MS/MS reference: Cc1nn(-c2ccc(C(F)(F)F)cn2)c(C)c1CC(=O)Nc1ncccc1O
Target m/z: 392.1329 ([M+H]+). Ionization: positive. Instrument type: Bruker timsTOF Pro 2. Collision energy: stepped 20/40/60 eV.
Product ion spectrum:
93.045 4
94.029 5
111.056 100
146.022 13
168.068 2
187.048 4
213.064 27
227.079 11
237.064 14
238.061 5
239.067 6
241.059 3
254.090 45
267.062 3
282.085 95
392.134 79
